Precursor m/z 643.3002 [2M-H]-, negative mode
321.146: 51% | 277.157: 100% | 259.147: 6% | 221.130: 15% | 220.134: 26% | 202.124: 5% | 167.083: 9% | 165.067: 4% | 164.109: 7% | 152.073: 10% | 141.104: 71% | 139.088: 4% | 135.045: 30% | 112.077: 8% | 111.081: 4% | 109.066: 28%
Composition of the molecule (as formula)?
C16H22N2O5
Note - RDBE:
7
Which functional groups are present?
carboxylic acid, amide, piperidine, furan
Q: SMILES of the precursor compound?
CCc1oc(C(=O)N2CC(C(=O)NC)CCC2C(=O)O)cc1C
Chemical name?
(2S,5S)-1-(5-ethyl-4-methylfuran-2-carbonyl)-5-(methylcarbamoyl)piperidine-2-carboxylic acid
MS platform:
Bruker timsTOF Pro 2
Energy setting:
60 eV
Collision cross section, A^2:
245.6
